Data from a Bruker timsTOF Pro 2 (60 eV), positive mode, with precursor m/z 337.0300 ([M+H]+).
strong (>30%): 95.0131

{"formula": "C13H13BrN4O2", "fragments": "95.0131 C5H3O2+", "groups": "amide; piperazine; furan; pyrimidine; aryl bromide", "name": "5-bromo-2-[4-(furan-2-carbonyl)piperazin-1-yl]pyrimidine", "smiles": "O=C(c1ccco1)N1CCN(c2ncc(Br)cn2)CC1"}
